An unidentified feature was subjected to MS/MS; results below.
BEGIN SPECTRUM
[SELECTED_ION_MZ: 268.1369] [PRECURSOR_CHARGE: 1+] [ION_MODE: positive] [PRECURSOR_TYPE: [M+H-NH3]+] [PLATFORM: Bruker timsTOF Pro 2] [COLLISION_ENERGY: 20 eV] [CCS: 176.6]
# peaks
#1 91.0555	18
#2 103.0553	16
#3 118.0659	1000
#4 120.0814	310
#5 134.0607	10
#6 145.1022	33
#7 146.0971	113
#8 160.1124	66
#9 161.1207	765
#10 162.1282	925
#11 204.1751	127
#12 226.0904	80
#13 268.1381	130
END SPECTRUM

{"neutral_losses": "C3H6 (propene) to 226.0904", "formula": "C14H24N2O2S", "name": "N-{2-amino-2-[4-(propan-2-yl)phenyl]ethyl}propane-1-sulfonamide", "smiles": "C(C)(C)c1ccc(C(N)CNS(=O)(=O)CCC)cc1"}
